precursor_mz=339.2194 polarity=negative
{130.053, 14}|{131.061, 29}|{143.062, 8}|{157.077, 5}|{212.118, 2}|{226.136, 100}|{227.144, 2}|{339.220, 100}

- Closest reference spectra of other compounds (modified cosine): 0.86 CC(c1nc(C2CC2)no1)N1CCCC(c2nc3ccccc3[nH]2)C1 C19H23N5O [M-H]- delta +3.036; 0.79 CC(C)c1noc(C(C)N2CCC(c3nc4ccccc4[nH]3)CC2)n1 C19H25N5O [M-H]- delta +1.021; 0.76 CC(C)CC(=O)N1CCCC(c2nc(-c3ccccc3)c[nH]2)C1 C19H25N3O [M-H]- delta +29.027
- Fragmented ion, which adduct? [M-H]-
- What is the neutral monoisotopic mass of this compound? 340.2263
- Proposed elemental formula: C20H28N4O
- Give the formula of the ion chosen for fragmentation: C20H27N4O-
- Any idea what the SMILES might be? C1(Cc2nc3ccccc3[nH]2)CCN(CC(=O)N2CCCCC2)CC1
- Instrument: Bruker timsTOF Pro 2
- Collision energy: 40 eV
- Collision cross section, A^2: 185.7
